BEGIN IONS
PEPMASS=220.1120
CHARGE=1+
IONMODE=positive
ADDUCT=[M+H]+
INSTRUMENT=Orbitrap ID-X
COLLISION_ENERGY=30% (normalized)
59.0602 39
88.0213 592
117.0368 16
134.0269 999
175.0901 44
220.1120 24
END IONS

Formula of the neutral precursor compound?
C8H17N3O2S
Structural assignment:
CC(N)=NCCSCCC(N)C(=O)O
